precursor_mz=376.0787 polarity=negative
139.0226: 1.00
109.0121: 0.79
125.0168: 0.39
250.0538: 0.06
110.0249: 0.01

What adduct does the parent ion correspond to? [M-H]-
Candidate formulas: C19H20ClNO3S (+1.9 ppm), C17H16F5NOS (-3.4 ppm), C11H24ClN3O5S2 (+3.7 ppm), C9H17F6N3O4S (+4.2 ppm); 136 CHNOPSFCl formulas within 10 ppm
Candidate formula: C19H20ClNO3S
What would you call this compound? N-{3-[(4-chlorophenyl)methyl]oxolan-3-yl}-4H,6H,7H-thieno[3,2-c]pyran-2-carboxamide
Structure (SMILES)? O=C(NC1(Cc2ccc(Cl)cc2)CCOC1)c1cc2c(s1)CCOC2
MS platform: Bruker timsTOF Pro 2
Collision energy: 40 eV
CCS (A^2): 192.6
